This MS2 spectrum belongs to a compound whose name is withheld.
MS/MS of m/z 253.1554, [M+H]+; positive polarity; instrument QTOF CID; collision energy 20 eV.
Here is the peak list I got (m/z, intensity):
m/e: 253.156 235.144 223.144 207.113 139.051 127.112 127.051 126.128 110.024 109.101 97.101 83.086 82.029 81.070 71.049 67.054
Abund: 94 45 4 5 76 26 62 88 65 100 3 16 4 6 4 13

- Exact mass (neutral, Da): 252.1474
- Precursor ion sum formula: C13H21N2O3+
- Annotate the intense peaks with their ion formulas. 139.051 C6H7N2O2+, 127.051 C5H7N2O2+, 126.128 C8H16N+, 110.024 C5H4NO2+, 109.101 C8H13+
- Elemental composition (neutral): C13H20N2O3
- Suggested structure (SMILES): CC(C)C1OCCC1CNC(=O)Cc1ccon1
